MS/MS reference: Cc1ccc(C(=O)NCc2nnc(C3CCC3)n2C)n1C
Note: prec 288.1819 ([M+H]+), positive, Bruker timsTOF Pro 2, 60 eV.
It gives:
[65.0390, 3]; [67.0543, 10]; [68.0498, 11]; [77.0387, 8]; [78.0341, 4]; [93.0573, 5]; [94.0653, 29]; [110.0714, 15]; [122.0603, 100]; [122.0719, 32]; [165.0773, 5]
Collision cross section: 173.9
